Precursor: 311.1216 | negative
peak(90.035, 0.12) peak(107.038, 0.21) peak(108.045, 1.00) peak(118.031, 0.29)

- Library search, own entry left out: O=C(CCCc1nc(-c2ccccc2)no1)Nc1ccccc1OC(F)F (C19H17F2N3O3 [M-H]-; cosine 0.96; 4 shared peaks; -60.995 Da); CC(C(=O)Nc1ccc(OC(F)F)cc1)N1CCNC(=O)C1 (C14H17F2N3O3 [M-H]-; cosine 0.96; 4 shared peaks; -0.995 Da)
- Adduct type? [M-H]-
- What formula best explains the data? C15H18F2N2O3
- What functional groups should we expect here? amide; benzene ring
- Deduced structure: O=C(CCCNC(=O)C1CC1)Nc1ccccc1OC(F)F
- Which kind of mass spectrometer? Bruker timsTOF Pro 2
- Collision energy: 60 eV
- CCS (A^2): 170.7
